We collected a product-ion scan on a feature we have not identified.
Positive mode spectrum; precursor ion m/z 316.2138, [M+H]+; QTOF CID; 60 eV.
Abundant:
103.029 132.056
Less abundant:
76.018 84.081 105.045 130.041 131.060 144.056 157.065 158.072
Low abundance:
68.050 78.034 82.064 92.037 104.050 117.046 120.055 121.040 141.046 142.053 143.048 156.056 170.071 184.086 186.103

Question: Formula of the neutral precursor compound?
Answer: C17H25N5O
Question: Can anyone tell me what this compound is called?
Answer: 2-{[1-(5-cyanopyridin-2-yl)piperidin-4-yl](methyl)amino}-N-(propan-2-yl)acetamide
Question: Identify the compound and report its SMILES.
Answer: CC(C)NC(=O)CN(C)C1CCN(c2ccc(C#N)cn2)CC1
